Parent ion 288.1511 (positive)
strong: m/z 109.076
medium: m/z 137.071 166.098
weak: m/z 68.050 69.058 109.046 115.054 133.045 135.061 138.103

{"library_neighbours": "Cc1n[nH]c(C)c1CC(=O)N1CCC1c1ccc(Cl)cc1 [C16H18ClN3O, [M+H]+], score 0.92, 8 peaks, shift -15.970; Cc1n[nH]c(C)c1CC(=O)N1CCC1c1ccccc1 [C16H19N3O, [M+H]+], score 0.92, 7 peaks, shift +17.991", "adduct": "[M+H]+", "formula": "C16H18FN3O", "fragments": "166.098 C8H12N3O+; 137.071 C7H9N2O+; 135.061 C9H8F+; 115.054 C9H7+; 109.076 C6H9N2+; 69.058 C4H7N+", "smiles": "Cc1n[nH]c(C)c1CC(=O)N1CCC1c1cccc(F)c1", "instrument": "Bruker timsTOF Pro 2", "collision_energy": "40 eV", "ccs": "171.8"}
